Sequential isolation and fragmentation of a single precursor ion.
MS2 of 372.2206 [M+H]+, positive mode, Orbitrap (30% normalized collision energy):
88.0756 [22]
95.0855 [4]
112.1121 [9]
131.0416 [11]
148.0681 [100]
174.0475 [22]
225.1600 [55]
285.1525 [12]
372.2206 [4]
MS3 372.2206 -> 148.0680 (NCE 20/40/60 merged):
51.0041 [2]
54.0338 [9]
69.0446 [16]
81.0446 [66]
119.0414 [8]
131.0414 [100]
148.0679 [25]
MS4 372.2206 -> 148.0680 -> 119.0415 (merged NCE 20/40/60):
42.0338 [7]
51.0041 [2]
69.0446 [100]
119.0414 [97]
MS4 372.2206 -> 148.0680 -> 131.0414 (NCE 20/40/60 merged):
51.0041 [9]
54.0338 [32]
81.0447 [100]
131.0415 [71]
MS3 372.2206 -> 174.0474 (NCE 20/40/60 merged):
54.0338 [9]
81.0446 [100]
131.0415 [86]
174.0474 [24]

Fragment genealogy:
C17H28F2N5O2+ -(C12H20N2O2)-> C5H8F2N3+ -(CH3N)-> C4H5F2N2+
C17H28F2N5O2+ -(C12H20N2O2)-> C5H8F2N3+ -(H3N)-> C5H5F2N2+
C17H28F2N5O2+ -(C11H22N2O)-> C6H6F2N3O+
What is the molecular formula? C17H27F2N5O2
What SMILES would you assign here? C1CCCC(CNC(=O)NCc2nccn2C(F)F)(N2CCOCC2)C1
